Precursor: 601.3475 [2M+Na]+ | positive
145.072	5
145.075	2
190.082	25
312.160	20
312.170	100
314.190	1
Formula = C16H23N3O2
Precursor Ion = C32H46N6NaO4+
Groups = amide; pyridine
Smiles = CC(NC(=O)CNC(=O)C1CCCCC1)c1ccccn1
Instrument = Bruker timsTOF Pro 2
Collision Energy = 60 eV
Ccs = 252.5
